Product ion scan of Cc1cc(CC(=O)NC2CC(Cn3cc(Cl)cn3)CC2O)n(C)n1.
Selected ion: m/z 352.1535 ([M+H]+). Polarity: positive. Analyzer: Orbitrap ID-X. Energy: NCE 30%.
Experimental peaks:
intense (over 30%):
79.054 [C6H7+] 96.080 [C6H10N+] 137.071 [C7H9N2O+]
moderate (5 to 30%):
103.005 [C3H4ClN2+] 109.076 [C6H9N2+] 114.091 [C6H12NO+] 154.097 [C7H12N3O+] 181.052 [C9H10ClN2+] 334.143 [C16H21ClN5O+] 352.153 [C16H23ClN5O2+]
faint (up to 5%):
198.079 [C9H13ClN3+] 224.059 [C10H11ClN3O+] 232.145 [C13H18N3O+]
